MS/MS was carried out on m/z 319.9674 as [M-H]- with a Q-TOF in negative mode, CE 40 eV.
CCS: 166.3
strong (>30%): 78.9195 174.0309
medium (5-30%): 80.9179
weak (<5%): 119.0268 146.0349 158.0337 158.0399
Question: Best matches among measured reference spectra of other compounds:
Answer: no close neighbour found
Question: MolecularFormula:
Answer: C12H8BrN3O3
Question: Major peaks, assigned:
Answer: 78.9195 Br-
Question: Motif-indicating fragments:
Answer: 78.9195 = bromide
Question: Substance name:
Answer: 5-bromo-N-(2-oxo-1,3-dihydrobenzimidazol-5-yl)furan-2-carboxamide
Question: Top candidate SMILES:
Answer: c1cc(NC(=O)c2ccc(Br)o2)cc2[nH]c(=O)[nH]c12
